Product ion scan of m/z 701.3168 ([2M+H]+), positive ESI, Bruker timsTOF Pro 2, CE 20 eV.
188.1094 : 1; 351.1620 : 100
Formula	C20H19FN4O
Fragments	351.1620 C20H20FN4O+
